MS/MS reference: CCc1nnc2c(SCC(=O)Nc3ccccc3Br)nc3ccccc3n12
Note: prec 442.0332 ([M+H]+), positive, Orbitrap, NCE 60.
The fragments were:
161.0169:24 188.0278:100 243.0701:10[C12H11N4S+]
